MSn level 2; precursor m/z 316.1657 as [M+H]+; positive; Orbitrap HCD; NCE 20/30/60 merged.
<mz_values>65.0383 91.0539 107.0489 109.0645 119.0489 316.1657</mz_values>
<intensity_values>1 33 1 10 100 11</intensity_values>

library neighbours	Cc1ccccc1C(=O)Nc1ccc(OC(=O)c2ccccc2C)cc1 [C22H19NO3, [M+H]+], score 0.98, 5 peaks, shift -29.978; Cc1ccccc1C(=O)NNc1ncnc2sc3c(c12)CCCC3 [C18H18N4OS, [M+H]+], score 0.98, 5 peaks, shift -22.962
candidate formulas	C8H23FN7O3P (+0.1 ppm), C17H21N3O3 (+0.4 ppm), C12H24F3N3OS (-2.5 ppm), C13H25F3NO2P (+2.9 ppm); 17 CHNOPSFCl formulas within 5 ppm
formula	C17H21N3O3
fragments	119.0489 C8H7O+, 109.0645 C7H9O+, 91.0539 C7H7+
smiles	Cc1ccccc1C(=O)N1CCC2(CC1)C(=O)N(C)C(=O)N2C
